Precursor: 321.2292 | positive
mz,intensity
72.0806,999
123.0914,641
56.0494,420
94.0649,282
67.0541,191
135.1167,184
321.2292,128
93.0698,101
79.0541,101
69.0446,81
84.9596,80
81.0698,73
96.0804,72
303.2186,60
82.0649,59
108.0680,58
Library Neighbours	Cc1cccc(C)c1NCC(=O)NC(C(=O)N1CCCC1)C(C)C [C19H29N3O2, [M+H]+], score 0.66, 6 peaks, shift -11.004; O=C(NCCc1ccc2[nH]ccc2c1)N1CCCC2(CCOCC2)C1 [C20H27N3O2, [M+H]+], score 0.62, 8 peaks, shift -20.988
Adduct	[M+H]+
Formula	C17H28N4O2
Fragments	135.1167 C10H15+, 94.0649 C6H8N+, 93.0698 C7H9+, 81.0698 C6H9+, 79.0541 C6H7+, 72.0806 C4H10N+, 67.0541 C5H7+, 56.0494 C3H6N+
Groups	amide; alcohol
Smiles	CC(O)c1cn(C2CN(C(=O)CCCC3CCCCC3)C2)nn1
Instrument	Orbitrap ID-X
Collision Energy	stepped or merged NCE 20/30/60
